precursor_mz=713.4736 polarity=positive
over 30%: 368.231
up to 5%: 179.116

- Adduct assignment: [2M+Na]+
- Empirical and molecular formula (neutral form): C20H31N3O2
- Identify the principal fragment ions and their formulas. 368.231 C20H31N3NaO2+; 179.116 C8H16N2NaO+
- Detected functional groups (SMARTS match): amide, urea, benzene ring, pyrrolidine
- Structure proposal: CC(=O)N1CCC(CN(C)C(=O)NCc2ccc(C(C)(C)C)cc2)C1
- Instrument: Bruker timsTOF Pro 2
- Collision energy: 20/40/60 eV combined
- Collision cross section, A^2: 271.9
